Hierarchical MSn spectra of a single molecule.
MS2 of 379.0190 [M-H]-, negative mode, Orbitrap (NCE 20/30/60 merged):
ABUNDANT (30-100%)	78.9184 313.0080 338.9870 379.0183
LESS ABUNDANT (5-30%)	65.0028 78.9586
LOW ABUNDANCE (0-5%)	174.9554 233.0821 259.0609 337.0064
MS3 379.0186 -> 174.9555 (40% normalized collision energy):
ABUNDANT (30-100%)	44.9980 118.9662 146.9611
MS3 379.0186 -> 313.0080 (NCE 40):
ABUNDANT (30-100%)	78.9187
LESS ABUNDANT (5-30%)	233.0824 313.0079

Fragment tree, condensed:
C18H12BrN4O- -(C4H2O)-> C14H10BrN4-
Proposed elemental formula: C18H13BrN4O
So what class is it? Benzodiazines
Structure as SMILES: CC#CC(=O)Nc1ccc2ncnc(Nc3cccc(Br)c3)c2c1
